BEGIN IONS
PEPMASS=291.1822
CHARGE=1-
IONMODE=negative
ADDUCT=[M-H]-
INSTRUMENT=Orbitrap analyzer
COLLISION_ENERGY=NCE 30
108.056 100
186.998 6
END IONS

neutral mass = 292.1899
formula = C15H24N4O2
precursor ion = C15H23N4O2-
groups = amide
smiles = CC(Cn1cc(C2CC2)nn1)NC(=O)C1(C)CCCOC1
